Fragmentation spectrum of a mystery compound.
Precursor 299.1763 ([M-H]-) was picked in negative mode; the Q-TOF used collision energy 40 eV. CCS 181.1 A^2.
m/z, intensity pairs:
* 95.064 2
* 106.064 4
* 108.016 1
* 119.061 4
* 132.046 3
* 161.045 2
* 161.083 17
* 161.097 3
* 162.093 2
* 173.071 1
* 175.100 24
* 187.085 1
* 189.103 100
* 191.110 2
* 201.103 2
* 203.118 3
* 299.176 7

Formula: C18H24N2O2
Name: N-[3-({[(5-ethylfuran-2-yl)methyl]amino}methyl)phenyl]-2-methylpropanamide
Smiles: CCc1ccc(CNCc2cccc(NC(=O)C(C)C)c2)o1
